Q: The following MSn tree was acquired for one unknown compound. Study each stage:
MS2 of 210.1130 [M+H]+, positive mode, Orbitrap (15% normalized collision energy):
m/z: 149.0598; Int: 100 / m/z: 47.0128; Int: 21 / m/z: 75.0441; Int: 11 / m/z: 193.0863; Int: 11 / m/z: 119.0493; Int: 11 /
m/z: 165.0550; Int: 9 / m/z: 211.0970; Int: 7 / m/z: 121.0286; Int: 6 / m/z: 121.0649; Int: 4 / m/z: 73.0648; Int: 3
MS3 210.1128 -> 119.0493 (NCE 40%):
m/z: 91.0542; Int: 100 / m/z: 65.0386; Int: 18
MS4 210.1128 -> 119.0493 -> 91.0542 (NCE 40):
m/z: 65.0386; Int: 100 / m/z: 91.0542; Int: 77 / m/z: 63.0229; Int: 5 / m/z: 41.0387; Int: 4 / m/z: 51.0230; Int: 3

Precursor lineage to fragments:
C11H16NO3+ -(C3H9NO2)-> C8H7O+ -(CO)-> C7H7+
- Which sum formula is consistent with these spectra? C11H15NO3
- Top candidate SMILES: CCOCCOc1ccccc1C(N)=O
- Name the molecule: Etosalamide
